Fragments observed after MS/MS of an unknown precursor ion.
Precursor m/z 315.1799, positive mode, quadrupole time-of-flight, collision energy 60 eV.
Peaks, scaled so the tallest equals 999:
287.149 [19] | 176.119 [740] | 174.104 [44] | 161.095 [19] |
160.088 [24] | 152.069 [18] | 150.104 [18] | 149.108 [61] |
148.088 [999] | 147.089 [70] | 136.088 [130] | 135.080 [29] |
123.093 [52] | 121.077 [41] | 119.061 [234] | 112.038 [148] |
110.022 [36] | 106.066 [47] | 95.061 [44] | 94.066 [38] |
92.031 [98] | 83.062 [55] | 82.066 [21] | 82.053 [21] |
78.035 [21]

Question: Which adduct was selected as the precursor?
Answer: [M+H]+
Question: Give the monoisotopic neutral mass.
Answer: 314.1718
Question: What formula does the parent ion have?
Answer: C15H22F3N4+
Question: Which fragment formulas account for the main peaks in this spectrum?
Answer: 176.119 C10H14N3+; 149.108 C9H13N2+; 148.088 C8H10N3+; 136.088 C7H10N3+; 119.061 C7H7N2+; 112.038 C3H5F3N+; 92.031 C3H4F2N+; 83.062 C4H7N2+
Question: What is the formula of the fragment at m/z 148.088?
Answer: C8H10N3+
Question: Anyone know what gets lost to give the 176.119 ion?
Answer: C5H8F3N
Question: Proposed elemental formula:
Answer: C15H21F3N4
Question: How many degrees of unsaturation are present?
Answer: 6
Question: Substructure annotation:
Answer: tertiary amine, aniline nitrogen, pyrimidine, trifluoromethyl
Question: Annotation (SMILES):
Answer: Cc1cc(NCC2CN(CC(F)(F)F)C2)nc(C2CCC2)n1
Question: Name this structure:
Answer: 2-cyclobutyl-6-methyl-N-{[1-(2,2,2-trifluoroethyl)azetidin-3-yl]methyl}pyrimidin-4-amine
